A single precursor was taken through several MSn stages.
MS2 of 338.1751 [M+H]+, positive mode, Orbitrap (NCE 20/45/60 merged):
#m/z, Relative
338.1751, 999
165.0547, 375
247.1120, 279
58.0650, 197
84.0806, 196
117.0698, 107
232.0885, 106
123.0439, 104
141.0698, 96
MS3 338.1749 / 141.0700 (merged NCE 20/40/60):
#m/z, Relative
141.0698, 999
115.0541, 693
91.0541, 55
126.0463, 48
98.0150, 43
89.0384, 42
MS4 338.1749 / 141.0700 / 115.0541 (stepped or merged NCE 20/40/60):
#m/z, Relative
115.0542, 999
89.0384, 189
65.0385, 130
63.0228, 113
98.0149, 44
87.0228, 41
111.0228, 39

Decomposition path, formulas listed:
C21H24NO3+, minus C10H15NO3 gives C11H9+, minus C2H2 gives C9H7+
Question: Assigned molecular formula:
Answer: C21H23NO3
Question: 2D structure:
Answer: CN(C)CCC=C1c2ccccc2COc2ccc(CC(=O)O)cc21
Question: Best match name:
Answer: Olopatadine
